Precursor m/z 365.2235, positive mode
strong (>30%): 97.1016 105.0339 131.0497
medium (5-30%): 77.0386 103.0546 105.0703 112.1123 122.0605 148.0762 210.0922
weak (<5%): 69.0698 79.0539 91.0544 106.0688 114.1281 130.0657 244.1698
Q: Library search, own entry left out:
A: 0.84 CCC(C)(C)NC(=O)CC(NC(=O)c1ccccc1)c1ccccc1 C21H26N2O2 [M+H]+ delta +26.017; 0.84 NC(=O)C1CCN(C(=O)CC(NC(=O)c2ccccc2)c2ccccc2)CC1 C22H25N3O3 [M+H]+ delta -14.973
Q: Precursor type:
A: [M+H]+
Q: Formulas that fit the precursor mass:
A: C23H28N2O2 (+3.1 ppm), C20H32ClF3 (+4.8 ppm), C12H28N8O5 (-5.6 ppm), C16H33FN4S2 (+8.7 ppm), C15H27F3N6O (-9.9 ppm); 34 CHNOPSFCl formulas within 10 ppm
Q: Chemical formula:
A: C23H28N2O2
Q: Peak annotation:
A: 210.0922 C14H12NO+, 148.0762 C9H10NO+, 131.0497 C9H7O+, 105.0339 C7H5O+, 97.1016 C7H13+
Q: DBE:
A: 11
Q: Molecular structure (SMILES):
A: O=C(CC(NC(=O)c1ccccc1)c1ccccc1)NC1CCCCCC1
Q: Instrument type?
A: Bruker timsTOF Pro 2
Q: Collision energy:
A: 40 eV
Q: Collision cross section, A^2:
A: 200.5
